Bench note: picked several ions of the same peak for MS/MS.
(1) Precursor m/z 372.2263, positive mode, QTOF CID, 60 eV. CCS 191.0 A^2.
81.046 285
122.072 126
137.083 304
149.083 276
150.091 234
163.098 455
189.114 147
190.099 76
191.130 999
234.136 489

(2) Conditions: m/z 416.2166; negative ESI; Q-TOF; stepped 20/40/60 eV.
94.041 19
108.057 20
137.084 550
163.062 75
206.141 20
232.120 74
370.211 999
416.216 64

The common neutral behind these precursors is 371.2190 from 372.2263 as [M+H]+, 371.2184 from 416.2166 as [M+HCOO]-.
Deduce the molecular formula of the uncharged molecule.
C17H25N9O
Q: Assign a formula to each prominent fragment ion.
from the [M+HCOO]- precursor, 370.211 C17H24N9O-; 232.120 C11H14N5O-; 163.062 C7H7N4O-; 137.084 C6H9N4-
Name:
3-({1-[6-(methylamino)pyrimidin-4-yl]pyrrolidin-2-yl}methyl)-1-{2-[(pyrazin-2-yl)amino]ethyl}urea
Compound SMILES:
CNc1cc(N2CCCC2CNC(=O)NCCNc2cnccn2)ncn1
